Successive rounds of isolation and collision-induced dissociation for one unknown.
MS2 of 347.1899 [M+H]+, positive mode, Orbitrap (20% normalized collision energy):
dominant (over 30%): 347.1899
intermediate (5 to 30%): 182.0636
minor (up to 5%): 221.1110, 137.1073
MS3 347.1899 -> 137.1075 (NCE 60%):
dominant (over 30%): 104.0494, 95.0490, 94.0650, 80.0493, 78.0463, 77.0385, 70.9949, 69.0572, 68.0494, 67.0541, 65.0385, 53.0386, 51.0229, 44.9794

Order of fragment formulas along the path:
C18H27N4OS+ -(C10H14N2OS)-> C8H13N2+
What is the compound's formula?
C18H26N4OS
Q: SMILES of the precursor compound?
Cc1nc(C(C)(C)C)sc1C(=O)N(C)Cc1cnc(C(C)C)nc1
